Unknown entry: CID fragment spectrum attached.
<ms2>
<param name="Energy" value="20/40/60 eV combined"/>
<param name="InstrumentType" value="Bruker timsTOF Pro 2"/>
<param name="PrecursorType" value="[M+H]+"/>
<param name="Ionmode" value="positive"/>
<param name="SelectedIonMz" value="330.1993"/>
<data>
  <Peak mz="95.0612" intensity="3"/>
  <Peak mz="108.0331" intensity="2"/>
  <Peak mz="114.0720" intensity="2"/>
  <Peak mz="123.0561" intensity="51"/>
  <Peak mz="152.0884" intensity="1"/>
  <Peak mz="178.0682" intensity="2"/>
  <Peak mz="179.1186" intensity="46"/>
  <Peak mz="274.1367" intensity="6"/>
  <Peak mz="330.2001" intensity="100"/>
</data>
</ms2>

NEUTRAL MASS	329.1915
PRECURSOR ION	C16H26F2N3O2+
FRAGMENTS	274.1367 C12H18F2N3O2+
NEUTRAL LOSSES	C4H8 (butene) to 274.1367
FORMULA	C16H25F2N3O2
RDBE	5
GROUPS	amide, alcohol, piperidine, pyrazole
SMILES	n1(CC(C)C)ncc(C(=O)N2CCC(F)(F)C(CO)C2)c1CC
NAME	{1-[5-ethyl-1-(2-methylpropyl)-1H-pyrazole-4-carbonyl]-4,4-difluoropiperidin-3-yl}methanol
